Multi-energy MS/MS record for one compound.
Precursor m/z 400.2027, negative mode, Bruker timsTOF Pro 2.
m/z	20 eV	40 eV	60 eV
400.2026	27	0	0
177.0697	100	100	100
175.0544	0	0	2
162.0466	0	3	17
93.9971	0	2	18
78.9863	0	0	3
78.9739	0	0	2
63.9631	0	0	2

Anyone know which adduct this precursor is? [M-H]-. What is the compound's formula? C17H31N5O4S. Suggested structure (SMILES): CS(=O)(=O)NC1CCCN(C(=O)NC2CCCN(C(=O)N3CCCC3)C2)C1.
